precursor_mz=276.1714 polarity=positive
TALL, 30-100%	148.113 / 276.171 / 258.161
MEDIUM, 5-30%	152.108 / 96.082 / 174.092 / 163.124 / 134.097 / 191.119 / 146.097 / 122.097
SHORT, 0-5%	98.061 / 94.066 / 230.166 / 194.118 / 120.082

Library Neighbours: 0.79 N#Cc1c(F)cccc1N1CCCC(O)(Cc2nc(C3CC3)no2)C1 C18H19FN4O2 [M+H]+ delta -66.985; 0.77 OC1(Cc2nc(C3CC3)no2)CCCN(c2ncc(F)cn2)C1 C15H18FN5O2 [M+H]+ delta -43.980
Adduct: [M+H]+
Neutral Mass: 275.1634
Formula: C15H21N3O2
Smiles: CC#CCN1CCCC(O)(Cc2nc(C3CC3)no2)C1
Instrument: Bruker timsTOF Pro 2
Collision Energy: stepped 20/40/60 eV
Ccs: 169.4
